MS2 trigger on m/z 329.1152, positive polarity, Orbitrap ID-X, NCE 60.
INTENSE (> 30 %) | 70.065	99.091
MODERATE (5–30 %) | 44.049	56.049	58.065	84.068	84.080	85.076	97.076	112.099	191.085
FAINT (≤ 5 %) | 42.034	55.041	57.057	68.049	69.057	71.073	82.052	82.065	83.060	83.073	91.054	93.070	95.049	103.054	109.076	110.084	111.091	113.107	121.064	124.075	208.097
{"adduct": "[M+H]+", "formula": "C14H20N2O5S", "smiles": "CS(=O)(=O)N1CCN(CCOc2cccc(C(=O)O)c2)CC1"}
